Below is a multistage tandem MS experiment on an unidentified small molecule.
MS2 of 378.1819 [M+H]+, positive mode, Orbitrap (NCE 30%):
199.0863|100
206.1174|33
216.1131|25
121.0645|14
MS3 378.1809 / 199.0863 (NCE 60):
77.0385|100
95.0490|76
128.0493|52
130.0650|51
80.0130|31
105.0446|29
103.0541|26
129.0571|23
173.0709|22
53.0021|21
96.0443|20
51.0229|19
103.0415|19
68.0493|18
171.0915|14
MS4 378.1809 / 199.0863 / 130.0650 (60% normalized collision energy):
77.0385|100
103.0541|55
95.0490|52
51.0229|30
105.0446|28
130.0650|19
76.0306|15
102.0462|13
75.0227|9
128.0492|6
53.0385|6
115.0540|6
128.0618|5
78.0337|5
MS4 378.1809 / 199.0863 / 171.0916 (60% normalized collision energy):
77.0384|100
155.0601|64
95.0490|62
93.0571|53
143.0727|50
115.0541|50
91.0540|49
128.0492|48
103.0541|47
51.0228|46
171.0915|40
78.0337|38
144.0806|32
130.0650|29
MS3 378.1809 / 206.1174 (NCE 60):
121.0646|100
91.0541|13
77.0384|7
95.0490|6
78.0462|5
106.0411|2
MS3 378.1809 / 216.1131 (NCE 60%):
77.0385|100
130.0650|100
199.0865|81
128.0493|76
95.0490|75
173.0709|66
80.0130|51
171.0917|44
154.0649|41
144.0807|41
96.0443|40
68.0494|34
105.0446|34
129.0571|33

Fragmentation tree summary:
C22H24N3O3+, minus C10H13NO2 gives C12H11N2O+, minus C3H3NO gives C9H8N+
C22H24N3O3+, minus C10H13NO2 gives C12H11N2O+, minus CO gives C11H11N2+
C22H24N3O3+, minus C10H8N2O gives C12H16NO2+
C22H24N3O3+, minus C10H10O2 gives C12H14N3O+
Question: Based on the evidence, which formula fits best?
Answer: C22H23N3O3
Question: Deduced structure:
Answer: COc1ccc(CCC(=O)NCCn2nc(-c3ccccc3)ccc2=O)cc1
